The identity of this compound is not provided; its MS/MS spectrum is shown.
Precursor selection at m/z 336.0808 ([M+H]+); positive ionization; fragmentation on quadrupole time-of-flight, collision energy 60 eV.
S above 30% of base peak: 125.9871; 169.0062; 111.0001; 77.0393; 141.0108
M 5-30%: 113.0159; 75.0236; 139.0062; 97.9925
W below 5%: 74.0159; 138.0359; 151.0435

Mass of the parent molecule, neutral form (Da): 335.0724
The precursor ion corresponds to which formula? C17H16ClFNO3+
Assign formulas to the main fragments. 125.9871 C6H3ClO+; 111.0001 C6H4Cl+
m/z 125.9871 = C6H3ClO+
Which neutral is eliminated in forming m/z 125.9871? C11H13FNO2
Provide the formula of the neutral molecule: C17H15ClFNO3
What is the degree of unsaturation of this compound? 10
Moieties: amide, methoxy, benzene ring, aryl fluoride, aryl chloride
In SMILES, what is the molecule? COc1ccc(C(=O)N2CC(C)Oc3cc(F)ccc32)cc1Cl
